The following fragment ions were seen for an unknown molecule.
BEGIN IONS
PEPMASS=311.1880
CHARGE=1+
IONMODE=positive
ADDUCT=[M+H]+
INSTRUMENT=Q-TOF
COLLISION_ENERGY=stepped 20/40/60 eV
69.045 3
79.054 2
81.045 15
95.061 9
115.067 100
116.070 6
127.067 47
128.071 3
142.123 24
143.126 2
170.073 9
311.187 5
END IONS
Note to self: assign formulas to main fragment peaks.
170.073 C7H9FN3O+, 142.123 C8H16NO+, 127.067 C6H8FN2+, 115.067 C5H8FN2+, 81.045 C4H5N2+
What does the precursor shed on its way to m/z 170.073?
C8H15NO
Assigned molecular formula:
C15H23FN4O2
rdbe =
6
Substructures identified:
urea, pyrazole
Resolved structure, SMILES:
O=C(NCc1cnn(CCF)c1)NC1CCC2(CC1)COC2
